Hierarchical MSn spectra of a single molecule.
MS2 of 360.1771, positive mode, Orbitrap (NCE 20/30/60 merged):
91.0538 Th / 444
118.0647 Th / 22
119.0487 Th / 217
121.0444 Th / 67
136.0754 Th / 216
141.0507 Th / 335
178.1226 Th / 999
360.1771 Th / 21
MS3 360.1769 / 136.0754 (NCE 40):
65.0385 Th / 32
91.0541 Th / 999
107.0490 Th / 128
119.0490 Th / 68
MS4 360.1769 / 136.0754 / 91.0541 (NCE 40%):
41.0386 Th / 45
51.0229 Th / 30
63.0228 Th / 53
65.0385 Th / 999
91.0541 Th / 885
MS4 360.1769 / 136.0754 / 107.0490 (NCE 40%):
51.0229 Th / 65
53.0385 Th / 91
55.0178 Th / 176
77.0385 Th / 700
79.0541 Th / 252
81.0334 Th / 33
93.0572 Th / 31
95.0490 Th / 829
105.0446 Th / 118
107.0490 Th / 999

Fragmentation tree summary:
C21H24F2NO2+, minus C13H14F2O gives C8H10NO+, minus CH3NO gives C7H7+
C21H24F2NO2+, minus C13H14F2O gives C8H10NO+, minus CH3N gives C7H7O+
{"adduct": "[M+H-H2O]+", "formula": "C21H25F2NO3", "smiles": "CC(C)Oc1ccc(C(O)CNC(=O)CC(C)c2ccc(F)cc2F)cc1"}
